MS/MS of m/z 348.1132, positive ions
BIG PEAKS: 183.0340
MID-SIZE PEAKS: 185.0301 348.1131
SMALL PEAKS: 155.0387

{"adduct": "[M+H]+", "candidate_formulas": "C15H17N5O3S (+2.1 ppm), C13H19F2N5S2 (+2.7 ppm), C21H18NO2P (-4.6 ppm); 82 CHNOPSFCl formulas within 10 ppm", "formula": "C15H17N5O3S", "groups": "amide, thioether, benzene ring, pyrimidine", "smiles": "Nc1cc(N)nc(SCC(=O)Nc2ccc3c(c2)OCCCO3)n1", "instrument": "Bruker timsTOF Pro 2", "collision_energy": "20 eV", "ccs": "184.8"}
